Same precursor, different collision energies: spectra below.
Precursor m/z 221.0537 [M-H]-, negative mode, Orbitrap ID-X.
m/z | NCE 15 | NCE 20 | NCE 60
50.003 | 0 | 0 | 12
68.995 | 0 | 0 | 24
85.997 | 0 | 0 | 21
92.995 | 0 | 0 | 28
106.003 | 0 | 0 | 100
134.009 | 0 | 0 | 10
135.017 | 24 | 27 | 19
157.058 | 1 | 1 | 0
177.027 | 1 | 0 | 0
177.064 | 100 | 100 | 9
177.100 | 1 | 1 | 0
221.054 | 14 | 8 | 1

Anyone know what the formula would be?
C8H9F3N2O2
Translate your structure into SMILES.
CC(C)n1ncc(C(=O)O)c1C(F)(F)F
